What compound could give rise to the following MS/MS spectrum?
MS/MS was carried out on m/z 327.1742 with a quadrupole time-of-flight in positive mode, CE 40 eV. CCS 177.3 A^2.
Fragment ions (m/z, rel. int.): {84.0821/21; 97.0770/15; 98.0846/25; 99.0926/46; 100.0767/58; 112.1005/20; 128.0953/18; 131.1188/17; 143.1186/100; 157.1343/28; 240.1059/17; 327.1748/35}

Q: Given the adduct [M+H]+, what is the neutral mass? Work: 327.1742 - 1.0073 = 326.1669 Da.
Formula: C16H26N2O3S, +1.6 ppm, RDBE 5 (one of 38 candidates at 10 ppm).
Fragment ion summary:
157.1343 C8H17N2O+, loss of C8H10O2S
143.1186 C7H15N2O+, loss of C9H12O2S
100.0767 C5H10NO+, loss of C11H17NO2S
99.0926 C5H11N2+, loss of C11H16O3S
98.0846 C5H10N2+, loss of C11H17O3S
Putative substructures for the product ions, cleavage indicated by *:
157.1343 *CCN1CCN(CCO)CC1
143.1186 *CN1CCN(CCO)CC1
Assigned: 2-{4-[2-(2,5-dimethylbenzenesulfonyl)ethyl]piperazin-1-yl}ethan-1-ol / C16H26N2O3S / Cc1ccc(C)c(S(=O)(=O)CCN2CCN(CCO)CC2)c1
